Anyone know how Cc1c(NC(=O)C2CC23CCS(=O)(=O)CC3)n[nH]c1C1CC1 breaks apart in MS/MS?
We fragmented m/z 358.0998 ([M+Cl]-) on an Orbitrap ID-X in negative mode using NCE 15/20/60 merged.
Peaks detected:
peak_mz <- c(63.9620, 64.9698, 136.0875, 162.0668, 322.1230, 358.0999)
h <- c(19, 8, 37, 9, 100, 4)
ann <- c("O2S-", "HO2S-", "C7H10N3-", "C8H8N3O-", "C15H20N3O3S-", NA)
